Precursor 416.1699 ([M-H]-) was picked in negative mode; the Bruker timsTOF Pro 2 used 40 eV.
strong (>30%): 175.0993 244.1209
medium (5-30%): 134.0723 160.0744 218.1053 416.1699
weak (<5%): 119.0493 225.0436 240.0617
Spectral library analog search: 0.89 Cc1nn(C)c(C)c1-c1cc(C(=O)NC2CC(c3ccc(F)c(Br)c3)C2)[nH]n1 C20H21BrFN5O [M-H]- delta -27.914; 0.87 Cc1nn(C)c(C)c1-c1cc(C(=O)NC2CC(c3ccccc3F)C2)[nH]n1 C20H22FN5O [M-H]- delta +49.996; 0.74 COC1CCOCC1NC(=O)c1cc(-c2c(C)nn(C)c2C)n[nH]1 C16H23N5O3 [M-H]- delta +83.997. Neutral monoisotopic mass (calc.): 417.1776. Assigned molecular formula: C21H22F3N5O. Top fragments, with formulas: 244.1209 C12H14N5O-, 218.1053 C10H12N5O-, 175.0993 C9H11N4-, 134.0723 C7H8N3-. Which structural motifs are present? amide, benzene ring, pyrazole, trifluoromethyl. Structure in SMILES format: Cc1nn(C)c(C)c1-c1cc(C(=O)NC2CC(c3cccc(C(F)(F)F)c3)C2)[nH]n1.
